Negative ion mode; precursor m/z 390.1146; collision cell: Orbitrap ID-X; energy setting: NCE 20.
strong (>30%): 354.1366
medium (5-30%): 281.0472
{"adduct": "[M+Cl]-", "formula": "C20H22ClN3O", "fragments": "354.1366 C20H21ClN3O-", "rdbe": "11", "class": "Organoheterocyclic compounds > Quinolines and derivatives > Aminoquinolines and derivatives", "smiles": "CCN(CC)Cc1cc(Nc2ccnc3cc(Cl)ccc23)ccc1O", "name": "amodiaquine"}
